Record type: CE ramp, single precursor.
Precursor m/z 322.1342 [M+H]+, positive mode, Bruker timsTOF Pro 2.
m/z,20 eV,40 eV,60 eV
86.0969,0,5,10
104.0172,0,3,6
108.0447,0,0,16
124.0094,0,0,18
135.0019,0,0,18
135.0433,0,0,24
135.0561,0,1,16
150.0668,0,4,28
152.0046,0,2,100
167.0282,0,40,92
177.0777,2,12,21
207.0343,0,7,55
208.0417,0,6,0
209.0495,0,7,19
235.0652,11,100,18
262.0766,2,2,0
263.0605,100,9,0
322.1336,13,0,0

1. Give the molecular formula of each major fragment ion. 263.0605 C11H11N4O2S+; 235.0652 C10H11N4OS+; 209.0495 C8H9N4OS+; 207.0343 C8H7N4OS+; 177.0777 C8H9N4O+; 108.0447 C6H6NO+; 86.0969 C5H12N+
2. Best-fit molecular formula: C14H19N5O2S
3. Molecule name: 2-{[4-(6-methoxypyridin-3-yl)-4H-1,2,4-triazol-3-yl]sulfanyl}-N-(propan-2-yl)propanamide
4. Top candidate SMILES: CC(C)NC(=O)C(C)Sc1nncn1-c1ccc(OC)nc1
